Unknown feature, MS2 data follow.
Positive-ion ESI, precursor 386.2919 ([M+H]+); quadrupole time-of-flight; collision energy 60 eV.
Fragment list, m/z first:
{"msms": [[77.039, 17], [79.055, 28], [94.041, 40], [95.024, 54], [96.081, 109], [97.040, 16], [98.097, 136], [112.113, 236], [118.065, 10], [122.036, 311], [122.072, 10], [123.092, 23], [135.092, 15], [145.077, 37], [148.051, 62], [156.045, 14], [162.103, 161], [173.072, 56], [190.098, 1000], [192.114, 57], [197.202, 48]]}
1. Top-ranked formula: C22H35N5O
2. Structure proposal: Nc1nc(C2CCCC2)ncc1C(=O)N1CCCC(CN2CCCCCC2)C1
